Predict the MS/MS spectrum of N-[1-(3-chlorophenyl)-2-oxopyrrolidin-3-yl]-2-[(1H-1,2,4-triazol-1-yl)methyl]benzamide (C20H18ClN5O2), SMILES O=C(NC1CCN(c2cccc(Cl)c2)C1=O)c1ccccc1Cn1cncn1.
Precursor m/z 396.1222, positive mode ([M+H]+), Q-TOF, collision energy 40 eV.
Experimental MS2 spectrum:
# mz	intensity
116.050	39
140.027	434
159.056	94
160.076	999
166.043	68
186.067	384
194.038	211
327.091	421
Ion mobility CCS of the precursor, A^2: 187.6
